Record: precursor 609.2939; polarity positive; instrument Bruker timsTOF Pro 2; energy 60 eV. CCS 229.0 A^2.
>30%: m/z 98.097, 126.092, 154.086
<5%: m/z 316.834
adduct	[2M+H]+
formula	C16H20N2O4
rdbe	8
smiles	O=C(CN1CCCCCC1=O)NCc1cccc(C(=O)O)c1
